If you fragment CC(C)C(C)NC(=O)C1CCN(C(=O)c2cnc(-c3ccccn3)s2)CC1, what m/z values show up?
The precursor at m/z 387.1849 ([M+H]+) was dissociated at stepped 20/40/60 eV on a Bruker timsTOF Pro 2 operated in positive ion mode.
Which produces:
- +++, over 30%: 161.0178 [C8H5N2S+] 189.0128 [C9H5N2OS+] 387.1858 [C20H27N4O2S+]
- ++, 5 to 30%: 112.0772 [C6H10NO+] 300.0823
- +, up to 5%: 111.0927 [C6H11N2+] 225.1605 [C12H21N2O2+] 272.0865 [C14H14N3OS+]
CCS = 198.6
